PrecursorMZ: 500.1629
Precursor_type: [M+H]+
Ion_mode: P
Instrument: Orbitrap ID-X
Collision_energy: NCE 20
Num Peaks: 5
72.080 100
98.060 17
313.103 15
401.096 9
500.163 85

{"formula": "C23H25F4N3O3S", "class": "Carboxylic acids and derivatives / Amino acids, peptides, and analogues", "name": "PFI-2", "smiles": "O=C(C(Cc1cccc(C(F)(F)F)c1)NS(=O)(=O)c1cc(F)c2c(c1)CCNC2)N1CCCC1"}
